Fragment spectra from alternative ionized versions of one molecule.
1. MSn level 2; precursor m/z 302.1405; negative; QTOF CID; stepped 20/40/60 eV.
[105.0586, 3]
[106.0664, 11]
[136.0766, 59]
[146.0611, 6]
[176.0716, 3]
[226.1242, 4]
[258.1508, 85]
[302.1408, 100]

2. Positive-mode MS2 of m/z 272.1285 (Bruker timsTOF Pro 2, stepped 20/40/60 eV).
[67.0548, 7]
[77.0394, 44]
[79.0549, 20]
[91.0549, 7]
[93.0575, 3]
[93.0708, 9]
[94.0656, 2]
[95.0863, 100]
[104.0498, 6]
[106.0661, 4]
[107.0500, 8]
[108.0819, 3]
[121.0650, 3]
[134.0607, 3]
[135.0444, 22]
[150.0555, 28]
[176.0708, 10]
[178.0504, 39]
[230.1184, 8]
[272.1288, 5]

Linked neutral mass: 303.1478 from 302.1405 as [M-H]-, 303.1474 from 272.1285 as [M+H-CH3OH]+
Give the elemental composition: C17H21NO4
Can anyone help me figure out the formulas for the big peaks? from the [M+H-CH3OH]+ precursor, 178.0504 C9H8NO3+; 150.0555 C8H8NO2+; 135.0444 C8H7O2+; 95.0863 C7H11+; 77.0394 C6H5+
Which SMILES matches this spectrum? COCc1cc(NC(=O)CC2=CCCCC2)cc(C(=O)O)c1
